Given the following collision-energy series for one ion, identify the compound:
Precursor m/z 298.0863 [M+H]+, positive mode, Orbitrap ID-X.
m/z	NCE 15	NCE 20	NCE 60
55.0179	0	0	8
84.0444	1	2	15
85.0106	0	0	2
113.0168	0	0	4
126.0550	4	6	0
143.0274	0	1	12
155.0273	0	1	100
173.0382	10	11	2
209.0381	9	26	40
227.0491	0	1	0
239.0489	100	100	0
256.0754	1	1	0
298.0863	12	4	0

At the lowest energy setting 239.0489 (C10H11N2O3S+) is the base peak; at the highest, 155.0273 (C6H7N2OS+) is.
{"formula": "C12H15N3O4S", "smiles": "CC(=O)N1CC(C(=O)Nc2ncc(C3(O)COC3)s2)C1"}
